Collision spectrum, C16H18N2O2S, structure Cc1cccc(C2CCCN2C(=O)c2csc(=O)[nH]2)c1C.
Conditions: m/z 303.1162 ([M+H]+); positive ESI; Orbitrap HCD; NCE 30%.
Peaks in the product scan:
big peaks [above 30% of base peak]	159.1169 [C12H15+]
mid-size peaks [5-30%]	70.0651 [C4H8N+]	114.0009	131.0856 [C10H11+]	144.0935 [C11H12+]	157.0067 [C5H5N2O2S+]	197.0381 [C8H9N2O2S+]
small peaks [below 5%]	117.0699 [C9H9+]	119.0856 [C9H11+]	127.9802 [C4H2NO2S+]	145.0068 [C4H5N2O2S+]	165.0068
